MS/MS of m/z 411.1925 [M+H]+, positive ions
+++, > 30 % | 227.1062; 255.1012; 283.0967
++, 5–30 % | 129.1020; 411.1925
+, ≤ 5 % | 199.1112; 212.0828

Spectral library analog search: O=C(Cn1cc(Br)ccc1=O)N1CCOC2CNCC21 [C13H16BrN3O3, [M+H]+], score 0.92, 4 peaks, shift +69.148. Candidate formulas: C26H25F3O (-1.3 ppm), C15H30F4N2O4S (-2.5 ppm), C23H26N2O5 (+2.6 ppm), C15H30N4O7S (+4.2 ppm); 61 CHNOPSFCl formulas within 5 ppm. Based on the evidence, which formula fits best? C23H26N2O5. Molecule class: Phenylpropanoids and polyketides > Coumarins and derivatives > Furanocoumarins. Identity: 1-[(2,3,5,9-tetramethyl-7-oxo-7H-furo[3,2-g]chromen-6-yl)acetyl]piperidine-4-carboxamide. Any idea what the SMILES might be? Cc1oc2c(C)c3oc(=O)c(CC(=O)N4CCC(C(N)=O)CC4)c(C)c3cc2c1C. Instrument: Orbitrap ID-X. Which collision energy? stepped or merged NCE 15/20/60.
